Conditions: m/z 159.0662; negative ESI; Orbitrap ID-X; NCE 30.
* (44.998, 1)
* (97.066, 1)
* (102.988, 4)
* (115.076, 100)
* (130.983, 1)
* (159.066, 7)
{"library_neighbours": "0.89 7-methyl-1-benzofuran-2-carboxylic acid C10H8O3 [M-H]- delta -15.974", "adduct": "[M-H]-", "neutral_mass": "160.0736", "candidate_formulas": "C7H12O4 (-0.5 ppm)", "formula": "C7H12O4", "fragments": "115.076 C6H11O2-", "class": "Fatty acids and conjugates", "name": "3,3-DIMETHYLGLUTARIC ACID", "smiles": "CC(C)(CC(=O)O)CC(=O)O"}
